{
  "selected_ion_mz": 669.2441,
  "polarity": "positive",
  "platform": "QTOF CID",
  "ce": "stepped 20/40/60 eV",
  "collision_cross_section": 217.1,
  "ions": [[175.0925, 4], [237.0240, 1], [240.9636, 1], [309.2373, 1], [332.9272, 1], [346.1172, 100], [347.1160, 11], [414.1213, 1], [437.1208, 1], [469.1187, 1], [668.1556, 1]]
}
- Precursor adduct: [2M+Na]+
- Empirical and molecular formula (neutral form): C18H17N3O3
- Product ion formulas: 346.1172 C18H17N3NaO3+
